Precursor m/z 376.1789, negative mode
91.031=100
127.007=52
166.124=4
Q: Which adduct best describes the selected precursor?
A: [M-H]-
Q: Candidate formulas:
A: C16H26F3N5S (+0.2 ppm), C20H28ClN3O2 (-2.2 ppm), C11H29FN5O6P (+5.9 ppm); 60 CHNOPSFCl formulas within 10 ppm
Q: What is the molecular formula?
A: C20H28ClN3O2
Q: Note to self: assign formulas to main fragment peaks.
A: 166.124 C10H16NO-; 127.007 C5H4ClN2-; 91.031 C5H3N2-
Q: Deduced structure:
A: C1CCCCC1CC(=O)NC1CCC(C(=O)Nc2ncccc2Cl)CC1
Q: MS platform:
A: Bruker timsTOF Pro 2
Q: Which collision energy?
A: 60 eV
Q: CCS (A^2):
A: 190.2
